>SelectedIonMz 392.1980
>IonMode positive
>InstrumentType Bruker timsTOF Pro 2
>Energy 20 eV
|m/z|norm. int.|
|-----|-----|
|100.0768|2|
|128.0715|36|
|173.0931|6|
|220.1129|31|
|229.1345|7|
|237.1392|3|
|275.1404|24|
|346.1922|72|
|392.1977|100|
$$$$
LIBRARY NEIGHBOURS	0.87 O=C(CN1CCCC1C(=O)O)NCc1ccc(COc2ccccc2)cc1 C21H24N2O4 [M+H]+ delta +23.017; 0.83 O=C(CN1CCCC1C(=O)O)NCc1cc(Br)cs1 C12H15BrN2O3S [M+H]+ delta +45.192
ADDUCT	[M+H]+
NEUTRAL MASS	391.1896
FORMULA	C23H25N3O3
PRECURSOR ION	C23H26N3O3+
FRAGMENTS	346.1922 C22H24N3O+; 220.1129 C16H14N+; 128.0715 C6H10NO2+
NEUTRAL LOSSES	CH2O2 (formic acid (or H2O + CO)) to 346.1922
SMILES	c1ccc2[nH]cc(C(CNC(=O)CN3CCCC3C(=O)O)c3ccccc3)c2c1
NAME	(2R)-1-({[2-(1H-indol-3-yl)-2-phenylethyl]carbamoyl}methyl)pyrrolidine-2-carboxylic acid
